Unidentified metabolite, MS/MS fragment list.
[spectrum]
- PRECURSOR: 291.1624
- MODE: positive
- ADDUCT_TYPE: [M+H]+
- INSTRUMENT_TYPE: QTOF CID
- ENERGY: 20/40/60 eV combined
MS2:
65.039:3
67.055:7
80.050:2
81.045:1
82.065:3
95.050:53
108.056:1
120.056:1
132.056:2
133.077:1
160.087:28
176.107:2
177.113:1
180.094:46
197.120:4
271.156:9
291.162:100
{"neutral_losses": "FH (hydrogen fluoride) to 271.156", "formula": "C15H19FN4O", "smiles": "C1CCC=C1C(=O)NCC1CC(F)CN1c1cccnn1"}
